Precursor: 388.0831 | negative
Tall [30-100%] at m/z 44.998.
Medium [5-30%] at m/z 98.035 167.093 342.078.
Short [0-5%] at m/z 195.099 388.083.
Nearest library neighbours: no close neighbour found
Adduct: [M+HCOO]-
What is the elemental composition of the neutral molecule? C15H19Cl2N3O2
Annotate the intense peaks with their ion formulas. 342.078 C15H18Cl2N3O2-
Enter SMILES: CC(CN1CCCC1=O)NC(=O)NCc1cccc(Cl)c1Cl
Instrument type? Orbitrap ID-X
CE: NCE 15
